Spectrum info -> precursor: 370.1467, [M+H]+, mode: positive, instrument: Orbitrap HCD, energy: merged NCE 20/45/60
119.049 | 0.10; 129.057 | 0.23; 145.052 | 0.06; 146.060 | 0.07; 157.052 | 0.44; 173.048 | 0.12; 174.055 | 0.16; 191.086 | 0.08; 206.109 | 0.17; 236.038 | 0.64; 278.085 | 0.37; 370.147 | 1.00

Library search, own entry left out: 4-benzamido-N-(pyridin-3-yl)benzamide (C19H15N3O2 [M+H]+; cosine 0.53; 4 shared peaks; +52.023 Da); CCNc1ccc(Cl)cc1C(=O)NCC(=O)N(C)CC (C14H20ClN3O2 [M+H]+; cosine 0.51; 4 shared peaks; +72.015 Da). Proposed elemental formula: C21H23NO3S. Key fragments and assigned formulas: 278.085 C14H16NO3S+, 236.038 C11H10NO3S+, 206.109 C16H14+. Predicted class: Stilbenes. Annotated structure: CCCN1CC(c2ccc(S(C)(=O)=O)cc2)=C(c2ccc(C)cc2)C1=O. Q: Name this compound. Imrecoxib.
